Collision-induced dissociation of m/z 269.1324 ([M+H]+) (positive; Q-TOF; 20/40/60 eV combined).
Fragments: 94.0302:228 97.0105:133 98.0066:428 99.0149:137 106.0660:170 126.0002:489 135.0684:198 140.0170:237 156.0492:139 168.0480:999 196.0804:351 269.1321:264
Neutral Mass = 268.1245
Precursor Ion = C13H21N2O2S+
Formula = C13H20N2O2S
Rdbe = 5
Groups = alcohol; secondary amine; thiazole
Smiles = O1CCCC1c1ncc(CNC2(CO)CCC2)s1
Name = [1-({[2-(oxolan-2-yl)-1,3-thiazol-5-yl]methyl}amino)cyclobutyl]methanol
